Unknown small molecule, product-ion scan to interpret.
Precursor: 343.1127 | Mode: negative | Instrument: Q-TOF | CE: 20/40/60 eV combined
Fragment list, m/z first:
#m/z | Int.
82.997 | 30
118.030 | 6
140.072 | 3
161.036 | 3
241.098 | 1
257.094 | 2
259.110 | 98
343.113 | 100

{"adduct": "[M-H]-", "formula": "C18H20N2O3S", "smiles": "O=C(NC1CCC(O)CC1)c1cccc(NC(=O)c2cccs2)c1"}
